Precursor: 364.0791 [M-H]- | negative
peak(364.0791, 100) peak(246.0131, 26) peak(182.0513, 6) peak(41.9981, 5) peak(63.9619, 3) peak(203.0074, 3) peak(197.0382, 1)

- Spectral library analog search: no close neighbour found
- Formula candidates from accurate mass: C11H26Cl2N3O2PS (+0.9 ppm), C16H19N3O3S2 (-1.1 ppm), C14H13F2N7OS (-1.8 ppm), C10H16ClN7O6 (+3.6 ppm), C10H16ClF4N5O3 (-3.8 ppm); 60 CHNOPSFCl formulas within 5 ppm
- Which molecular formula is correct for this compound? C16H19N3O3S2
- Assign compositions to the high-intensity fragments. 182.0513 C8H10N2OS-; 63.9619 O2S-; 41.9981 CNO-
- Please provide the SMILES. CCCc1nc(C)c(C(=O)NS(=O)(=O)N2CCc3ccccc32)s1
- Instrument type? Orbitrap ID-X
- Which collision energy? NCE 30%
